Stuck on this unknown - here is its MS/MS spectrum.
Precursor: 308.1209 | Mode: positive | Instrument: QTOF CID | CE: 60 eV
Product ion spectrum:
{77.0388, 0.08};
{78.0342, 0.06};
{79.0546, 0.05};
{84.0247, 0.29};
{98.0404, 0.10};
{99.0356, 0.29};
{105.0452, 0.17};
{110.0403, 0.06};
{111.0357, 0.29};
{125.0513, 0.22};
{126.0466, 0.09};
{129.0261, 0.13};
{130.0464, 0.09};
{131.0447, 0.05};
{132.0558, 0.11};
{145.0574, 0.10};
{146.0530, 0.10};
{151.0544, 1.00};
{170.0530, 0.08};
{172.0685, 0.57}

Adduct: [M+H]+
Formula: C15H15F2N3O2
Smiles: COc1ccc2c(c1)OCCN(c1nccc(C(F)F)n1)C2
Name: 4-[4-(difluoromethyl)pyrimidin-2-yl]-8-methoxy-2,3,4,5-tetrahydro-1,4-benzoxazepine
